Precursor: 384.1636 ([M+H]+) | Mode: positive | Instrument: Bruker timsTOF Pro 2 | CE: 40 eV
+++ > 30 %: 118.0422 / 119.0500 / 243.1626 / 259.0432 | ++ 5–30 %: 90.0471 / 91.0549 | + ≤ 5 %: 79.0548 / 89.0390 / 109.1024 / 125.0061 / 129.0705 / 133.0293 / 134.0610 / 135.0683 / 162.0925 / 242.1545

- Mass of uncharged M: 383.1555
- What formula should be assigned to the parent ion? C22H26NO3S+
- List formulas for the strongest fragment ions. 259.0432 C14H11O3S+, 119.0500 C8H7O+, 118.0422 C8H6O+
- Looking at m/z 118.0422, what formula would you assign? C8H6O+
- Product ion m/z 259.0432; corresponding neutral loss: C8H15N
- Signature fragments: 91.0549 = benzyl/tropylium
- What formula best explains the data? C22H25NO3S
- Which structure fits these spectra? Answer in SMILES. O=C(c1cccc(CS(=O)(=O)c2ccccc2)c1)N1CCCC1C1CCC1
